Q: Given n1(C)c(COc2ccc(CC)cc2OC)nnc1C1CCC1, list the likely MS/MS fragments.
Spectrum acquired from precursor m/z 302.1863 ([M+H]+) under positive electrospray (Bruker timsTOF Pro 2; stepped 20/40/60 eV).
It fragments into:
strong (>30%): 151.111 122.072 302.187 150.103 136.087
medium (5-30%): 124.087 274.155 97.064 95.061 109.076 244.108
